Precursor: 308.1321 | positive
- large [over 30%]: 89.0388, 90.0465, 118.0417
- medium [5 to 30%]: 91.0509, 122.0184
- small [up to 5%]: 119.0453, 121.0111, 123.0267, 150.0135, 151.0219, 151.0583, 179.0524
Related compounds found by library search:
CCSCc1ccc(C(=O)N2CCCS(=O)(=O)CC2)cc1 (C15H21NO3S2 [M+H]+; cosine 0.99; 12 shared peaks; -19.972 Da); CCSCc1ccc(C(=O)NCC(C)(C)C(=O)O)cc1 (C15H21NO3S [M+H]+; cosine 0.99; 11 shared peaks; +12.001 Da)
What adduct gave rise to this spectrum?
[M+H]+
What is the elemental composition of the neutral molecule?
C16H21NO3S
Give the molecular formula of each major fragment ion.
122.0184 C7H6S+; 121.0111 C7H5S+; 118.0417 C8H6O+; 90.0465 C7H6+; 89.0388 C7H5+
Annotation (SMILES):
CCSCc1ccc(C(=O)N2CCC(C)(C(=O)O)C2)cc1
Instrument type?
Bruker timsTOF Pro 2
Which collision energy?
60 eV
CCS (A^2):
177.9
